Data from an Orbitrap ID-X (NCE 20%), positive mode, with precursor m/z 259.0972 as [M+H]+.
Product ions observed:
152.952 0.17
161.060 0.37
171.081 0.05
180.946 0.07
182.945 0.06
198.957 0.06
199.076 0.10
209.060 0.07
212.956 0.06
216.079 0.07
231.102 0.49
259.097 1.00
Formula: C15H14O4
Smiles: COc1ccc(C=Cc2cc(OC)cc(=O)o2)cc1
Name: Yangonin
Main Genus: Piper
